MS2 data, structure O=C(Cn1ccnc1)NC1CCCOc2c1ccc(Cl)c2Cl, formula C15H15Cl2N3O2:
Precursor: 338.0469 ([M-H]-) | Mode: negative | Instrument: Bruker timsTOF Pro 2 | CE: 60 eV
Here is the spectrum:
m/z;intensidad;asignación
67.030;3.2;C3H3N2-
123.995;3.8;
124.979;15.4;C6H2ClO-
151.990;5.0;C7H3ClNO-
160.956;100.0;C6H3Cl2O-
187.967;3.8;C7H4Cl2NO-
188.951;2.5;
191.984;3.6;
227.962;9.9;C9H4Cl2NO2-
Collision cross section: 177.3
